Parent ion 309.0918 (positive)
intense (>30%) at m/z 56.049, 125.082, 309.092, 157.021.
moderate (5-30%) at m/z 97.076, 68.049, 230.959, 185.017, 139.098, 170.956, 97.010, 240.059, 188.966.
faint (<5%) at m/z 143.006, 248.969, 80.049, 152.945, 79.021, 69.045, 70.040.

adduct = [M+H]+
formula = C14H14ClFN4O
fragments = 185.017 C9H7ClFO+; 157.021 C8H7ClF+; 125.082 C5H9N4+; 68.049 C4H6N+; 56.049 C3H6N+
rdbe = 9
smiles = O=C(CCc1c(F)cccc1Cl)N1CC(n2ccnn2)C1
instrument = Orbitrap ID-X
collision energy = 20% (normalized)
